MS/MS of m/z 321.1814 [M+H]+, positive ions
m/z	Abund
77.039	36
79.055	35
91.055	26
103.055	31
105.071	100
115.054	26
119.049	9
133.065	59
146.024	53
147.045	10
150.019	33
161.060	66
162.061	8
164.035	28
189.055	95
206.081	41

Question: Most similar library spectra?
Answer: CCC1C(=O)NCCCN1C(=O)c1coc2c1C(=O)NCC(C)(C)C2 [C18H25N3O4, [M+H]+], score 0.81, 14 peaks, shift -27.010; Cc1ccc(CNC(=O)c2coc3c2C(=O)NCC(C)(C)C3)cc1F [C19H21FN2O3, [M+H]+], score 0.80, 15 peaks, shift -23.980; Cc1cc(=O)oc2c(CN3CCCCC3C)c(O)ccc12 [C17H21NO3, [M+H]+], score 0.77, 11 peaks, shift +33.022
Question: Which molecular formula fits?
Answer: C17H24N2O4
Question: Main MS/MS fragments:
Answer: 189.055 C11H9O3+; 161.060 C10H9O2+; 105.071 C8H9+
Question: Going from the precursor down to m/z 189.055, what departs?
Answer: C6H16N2O
Question: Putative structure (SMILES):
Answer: CC1CCOCCN1C(=O)c1coc2c1C(=O)NCC(C)(C)C2
Question: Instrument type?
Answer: Bruker timsTOF Pro 2
Question: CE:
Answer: 60 eV
Question: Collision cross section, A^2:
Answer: 249.9
